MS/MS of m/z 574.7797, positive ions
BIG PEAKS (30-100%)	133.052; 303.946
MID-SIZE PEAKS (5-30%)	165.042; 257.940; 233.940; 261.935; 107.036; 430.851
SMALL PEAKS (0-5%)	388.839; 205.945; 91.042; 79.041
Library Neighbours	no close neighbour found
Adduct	[M+NH4]+
Neutral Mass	556.7482
Formula	C9H6I3NO3
Precursor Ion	C9H10I3N2O3+
Smiles	CC(=O)Nc1c(I)cc(I)c(C(=O)O)c1I
Name	Acetrizoic acid
Instrument	Orbitrap ID-X, MSn scans merged into one pseudo-MS2
Collision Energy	stepped or merged NCE 15/20/40/60
